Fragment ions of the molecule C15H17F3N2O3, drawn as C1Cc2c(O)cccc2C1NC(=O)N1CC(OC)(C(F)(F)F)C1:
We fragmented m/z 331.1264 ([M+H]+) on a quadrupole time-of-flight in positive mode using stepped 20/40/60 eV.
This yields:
Large (>30%): 105.0701,133.0654,199.0698 | Medium (5-30%): 79.0542,103.0545,104.0308,124.0374,156.0637
